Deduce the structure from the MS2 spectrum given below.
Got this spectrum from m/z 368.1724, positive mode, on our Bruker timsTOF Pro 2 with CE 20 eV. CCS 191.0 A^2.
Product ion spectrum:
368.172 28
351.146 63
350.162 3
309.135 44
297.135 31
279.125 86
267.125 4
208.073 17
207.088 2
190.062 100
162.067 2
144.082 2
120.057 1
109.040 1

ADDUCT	[M+H]+
FORMULA	C19H21N5O3
GROUPS	amide; benzene ring; pyrazole
SMILES	Cc1cccc(N(CCC(N)=O)C(=O)c2nc(-c3cnn(C)c3)oc2C)c1
